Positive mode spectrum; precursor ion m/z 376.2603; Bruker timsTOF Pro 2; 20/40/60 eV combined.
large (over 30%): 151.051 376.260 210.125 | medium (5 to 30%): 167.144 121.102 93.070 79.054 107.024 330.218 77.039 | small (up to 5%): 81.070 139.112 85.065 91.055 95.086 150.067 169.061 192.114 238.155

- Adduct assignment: [M+H]+
- Empirical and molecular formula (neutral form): C21H33N3O3
- Assign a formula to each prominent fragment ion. 330.218 C19H28N3O2+; 210.125 C10H16N3O2+; 167.144 C11H19O+; 151.051 C7H7N2O2+; 121.102 C9H13+; 107.024 C5H3N2O+; 93.070 C7H9+; 79.054 C6H7+
- Losses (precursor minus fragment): C2H6O (ethanol) to 330.218
- SMILES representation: C1CCCCC12C(OCC)CC2N(CCC)C(=O)c1cn2c(n1)COCC2
